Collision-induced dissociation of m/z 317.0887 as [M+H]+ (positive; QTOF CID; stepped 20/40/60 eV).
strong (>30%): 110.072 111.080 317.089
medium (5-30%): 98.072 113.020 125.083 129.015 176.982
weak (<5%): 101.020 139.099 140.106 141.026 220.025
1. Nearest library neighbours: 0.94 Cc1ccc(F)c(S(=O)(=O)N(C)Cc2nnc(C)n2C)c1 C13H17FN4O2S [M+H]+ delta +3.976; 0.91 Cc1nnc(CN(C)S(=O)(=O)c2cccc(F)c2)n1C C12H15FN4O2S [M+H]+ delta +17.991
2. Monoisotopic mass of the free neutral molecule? 316.0806
3. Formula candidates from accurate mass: C12H14F2N4O2S (+2.8 ppm), C11H18F2O6S (+7.0 ppm), C10H22FN2O2PS2 (-9.5 ppm); 66 CHNOPSFCl formulas within 10 ppm
4. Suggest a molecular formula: C12H14F2N4O2S
5. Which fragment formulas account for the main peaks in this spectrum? 176.982 C6H3F2O2S+, 113.020 C6H3F2+, 98.072 C4H8N3+
6. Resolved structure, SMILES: Fc1cccc(F)c1S(=O)(=O)N(C)Cc1nnc(C)n1C
